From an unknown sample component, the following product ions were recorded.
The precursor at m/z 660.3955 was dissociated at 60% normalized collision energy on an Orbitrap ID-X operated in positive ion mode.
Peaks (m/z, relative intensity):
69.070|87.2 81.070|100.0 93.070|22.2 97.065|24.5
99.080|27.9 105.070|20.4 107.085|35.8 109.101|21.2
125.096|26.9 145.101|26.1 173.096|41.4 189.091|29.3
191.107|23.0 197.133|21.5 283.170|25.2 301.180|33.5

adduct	[M+NH4]+
formula	C33H54O12
smiles	CC(C)(CCC(O)C(C)(O)C1CCC2(O)C3=CC(=O)C4CC(O)C(O)CC4(C)C3CCC12C)OC1OC(CO)C(O)C(O)C1O
